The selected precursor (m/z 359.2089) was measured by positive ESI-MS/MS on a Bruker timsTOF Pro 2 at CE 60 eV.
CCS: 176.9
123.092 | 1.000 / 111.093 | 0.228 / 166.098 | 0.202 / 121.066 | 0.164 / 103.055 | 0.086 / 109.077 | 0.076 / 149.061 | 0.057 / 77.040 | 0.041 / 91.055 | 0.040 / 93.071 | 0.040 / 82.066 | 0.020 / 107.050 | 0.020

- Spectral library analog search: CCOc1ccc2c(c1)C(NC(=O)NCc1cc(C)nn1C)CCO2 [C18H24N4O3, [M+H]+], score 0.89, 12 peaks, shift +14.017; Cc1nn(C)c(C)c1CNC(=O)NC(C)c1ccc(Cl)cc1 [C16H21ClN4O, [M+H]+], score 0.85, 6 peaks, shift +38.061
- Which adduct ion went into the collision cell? [M+H]+
- Neutral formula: C19H26N4O3
- Which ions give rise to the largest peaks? 166.098 C8H12N3O+; 149.061 C9H9O2+; 123.092 C7H11N2+; 121.066 C8H9O+; 111.093 C6H11N2+; 109.077 C6H9N2+; 103.055 C8H7+; 77.040 C6H5+
- Structurally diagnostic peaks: 91.055 = benzyl/tropylium, 77.040 = phenyl
- What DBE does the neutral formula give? 9
- Substructures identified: urea, benzene ring, pyrazole
- Compound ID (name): 1-(6-ethoxy-3,4-dihydro-2H-1-benzopyran-4-yl)-3-[(1,3,5-trimethyl-1H-pyrazol-4-yl)methyl]urea
- Translate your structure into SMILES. CCOc1ccc2c(c1)C(NC(=O)NCc1c(C)nn(C)c1C)CCO2
